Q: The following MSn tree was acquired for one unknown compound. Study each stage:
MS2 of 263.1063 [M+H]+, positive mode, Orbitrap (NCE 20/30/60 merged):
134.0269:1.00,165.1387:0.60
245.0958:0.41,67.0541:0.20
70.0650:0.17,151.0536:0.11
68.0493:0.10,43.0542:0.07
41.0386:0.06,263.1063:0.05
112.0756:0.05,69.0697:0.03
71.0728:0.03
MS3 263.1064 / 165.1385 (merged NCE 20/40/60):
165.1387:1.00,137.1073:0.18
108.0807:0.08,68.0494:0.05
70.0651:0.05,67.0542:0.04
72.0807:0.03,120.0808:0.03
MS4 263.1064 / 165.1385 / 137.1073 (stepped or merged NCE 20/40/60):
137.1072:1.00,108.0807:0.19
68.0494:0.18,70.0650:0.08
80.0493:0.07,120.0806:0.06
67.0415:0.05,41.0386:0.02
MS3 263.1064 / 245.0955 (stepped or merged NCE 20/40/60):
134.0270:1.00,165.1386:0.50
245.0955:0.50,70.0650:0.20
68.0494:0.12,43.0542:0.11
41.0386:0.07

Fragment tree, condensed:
C10H19N2O4S+, minus H2O gives C10H17N2O3S+
- So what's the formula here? C10H18N2O4S
- Please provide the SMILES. S(=O)(=O)(NC1CCC(C(=O)O)C1)N1CCCC1
